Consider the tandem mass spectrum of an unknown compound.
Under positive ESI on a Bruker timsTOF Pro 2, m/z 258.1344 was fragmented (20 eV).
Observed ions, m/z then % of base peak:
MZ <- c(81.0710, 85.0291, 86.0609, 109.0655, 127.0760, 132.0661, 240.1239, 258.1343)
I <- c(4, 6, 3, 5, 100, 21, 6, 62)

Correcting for [M+H]+, the parent compound comes out at 258.1344 - 1.0073 = 257.1271 Da.
Only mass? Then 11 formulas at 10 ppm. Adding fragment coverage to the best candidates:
C13H15N5O -2.1 ppm, 5%
C12H19NO5 +3.1 ppm, 98%
C10H21F2NO2S +4.0 ppm, 6%
C10H16FN5O2 -6.5 ppm, 79%
C11H20N3O2P -8.5 ppm, 79%
Consensus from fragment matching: C12H19NO5 (+3.1 ppm error, RDBE 4).
With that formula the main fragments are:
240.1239 C12H18NO4+, loss of water (H2O)
132.0661 C5H10NO3+, loss of C7H10O2
127.0760 C7H11O2+, loss of C5H9NO3
109.0655 C7H9O+, loss of C5H11NO4
85.0291 C4H5O2+, loss of C8H15NO3
81.0710 C6H9+, loss of C6H11NO5
Fragment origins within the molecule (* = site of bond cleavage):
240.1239 *C(=O)C1CN(C(=O)CCC2CCCO2)CCO1
132.0661 *N1CCOC(C(=O)O)C1
127.0760 *C(=O)CCC1CCCO1
Best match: 4-[3-(oxolan-2-yl)propanoyl]morpholine-2-carboxylic acid (C12H19NO5), SMILES C1COC(CCC(=O)N2CCOC(C(=O)O)C2)C1
